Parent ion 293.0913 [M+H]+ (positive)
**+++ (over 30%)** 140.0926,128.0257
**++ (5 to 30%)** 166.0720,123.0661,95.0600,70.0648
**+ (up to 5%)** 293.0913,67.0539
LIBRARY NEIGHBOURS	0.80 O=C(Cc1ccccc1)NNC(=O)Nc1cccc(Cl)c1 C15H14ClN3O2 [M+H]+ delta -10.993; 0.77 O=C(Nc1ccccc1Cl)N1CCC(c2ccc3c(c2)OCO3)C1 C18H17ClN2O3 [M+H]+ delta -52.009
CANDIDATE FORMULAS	C12H13ClN6O (+0.3 ppm), C11H13N6O2P (+0.9 ppm), C12H12F4N2O2 (+1.8 ppm), C7H13ClF4N6 (+4.8 ppm); 23 CHNOPSFCl formulas within 5 ppm
FORMULA	C12H13ClN6O
FRAGMENTS	166.0720 C6H8N5O+, 140.0926 C5H10N5+, 128.0257 C6H7ClN+, 123.0661 C5H7N4+, 95.0600 C5H7N2+, 70.0648 C4H8N+
SMILES	O=C(Nc1cccc(Cl)c1)NC1(c2nn[nH]n2)CCC1
INSTRUMENT	Orbitrap ID-X
COLLISION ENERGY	15% (normalized)
